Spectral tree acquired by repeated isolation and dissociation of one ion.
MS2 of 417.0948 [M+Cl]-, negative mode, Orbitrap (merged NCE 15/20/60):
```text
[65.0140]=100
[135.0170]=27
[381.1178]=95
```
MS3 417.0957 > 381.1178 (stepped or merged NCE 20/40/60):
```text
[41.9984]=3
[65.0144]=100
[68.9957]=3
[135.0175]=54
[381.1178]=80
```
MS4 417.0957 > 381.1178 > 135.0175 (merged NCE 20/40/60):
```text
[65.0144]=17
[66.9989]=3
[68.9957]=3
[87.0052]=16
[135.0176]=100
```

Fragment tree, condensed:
C17H17ClF3N4O3- -(ClH)-> C17H16F3N4O3- -(C13H14N2O3)-> C4H2F3N2-
Suggest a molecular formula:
C17H17F3N4O3
Predicted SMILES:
c1(NC(=O)c2cc(C(F)(F)F)[nH]n2)cccc(C(=O)N2CCOCC2)c1C
